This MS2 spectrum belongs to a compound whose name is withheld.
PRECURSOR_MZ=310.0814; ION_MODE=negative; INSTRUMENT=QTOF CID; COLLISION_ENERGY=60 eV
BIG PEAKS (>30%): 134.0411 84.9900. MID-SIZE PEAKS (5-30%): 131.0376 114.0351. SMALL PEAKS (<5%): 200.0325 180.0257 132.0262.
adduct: [M-H]-
formula: C14H12F3N3O2
smiles: CN(CCC#N)C(=O)c1cc2ccc(OC(F)(F)F)cc2[nH]1
